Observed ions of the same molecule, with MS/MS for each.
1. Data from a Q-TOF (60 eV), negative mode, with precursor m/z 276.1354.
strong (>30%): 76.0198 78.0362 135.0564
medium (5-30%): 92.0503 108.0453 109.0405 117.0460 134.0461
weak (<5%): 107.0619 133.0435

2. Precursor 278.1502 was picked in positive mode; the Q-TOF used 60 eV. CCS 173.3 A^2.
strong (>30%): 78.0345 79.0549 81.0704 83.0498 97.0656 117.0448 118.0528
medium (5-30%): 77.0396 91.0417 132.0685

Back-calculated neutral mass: 277.1427 from 276.1354 as [M-H]-; 277.1429 from 278.1502 as [M+H]+.
1. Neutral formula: C14H19N3O3
2. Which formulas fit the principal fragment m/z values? from the [M+H]+ precursor, 118.0528 C7H6N2+, 97.0656 C6H9O+, 83.0498 C5H7O+, 81.0704 C6H9+, 79.0549 C6H7+
3. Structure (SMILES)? CNC(=O)c1ccc(C(=O)NC2COCC2(C)C)cn1
